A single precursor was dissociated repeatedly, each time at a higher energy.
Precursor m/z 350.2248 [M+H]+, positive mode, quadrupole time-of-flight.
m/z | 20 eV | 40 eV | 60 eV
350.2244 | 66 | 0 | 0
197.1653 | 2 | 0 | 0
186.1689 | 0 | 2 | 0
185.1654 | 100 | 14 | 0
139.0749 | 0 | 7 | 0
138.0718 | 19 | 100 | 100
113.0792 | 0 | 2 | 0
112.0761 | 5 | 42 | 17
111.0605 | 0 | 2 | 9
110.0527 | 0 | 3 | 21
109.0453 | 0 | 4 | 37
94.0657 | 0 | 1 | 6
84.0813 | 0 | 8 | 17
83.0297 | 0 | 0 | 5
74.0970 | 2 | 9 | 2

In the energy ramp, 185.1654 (C10H21N2O+) starts as the base peak and 138.0718 (C8H9FN+) ends as it.
State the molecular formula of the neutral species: C19H28FN3O2
Candidate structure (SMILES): Cc1cc(NCC(=O)N2CCC(C(=O)N(C)C(C)C)CC2)ccc1F
